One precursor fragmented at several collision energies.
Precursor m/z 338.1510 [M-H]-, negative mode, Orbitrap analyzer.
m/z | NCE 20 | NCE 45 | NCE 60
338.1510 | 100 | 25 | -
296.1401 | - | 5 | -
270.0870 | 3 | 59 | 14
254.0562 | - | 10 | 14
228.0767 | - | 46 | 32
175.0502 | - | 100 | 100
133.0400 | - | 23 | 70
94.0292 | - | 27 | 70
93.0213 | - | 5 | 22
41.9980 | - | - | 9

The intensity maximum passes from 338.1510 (C19H20N3O3-) at low energy to 175.0502 (C9H7N2O2-) at high energy.
{"fragments": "270.0870 C14H12N3O3-; 254.0562 C13H8N3O3-; 228.0767 C12H10N3O2-; 175.0502 C9H7N2O2-; 133.0400 C7H5N2O-; 94.0292 C5H4NO-; 93.0213 C5H3NO-", "formula": "C19H21N3O3", "smiles": "CC(=O)Nc1cccc(NC(=O)c2ccnc(OC3CCCC3)c2)c1"}
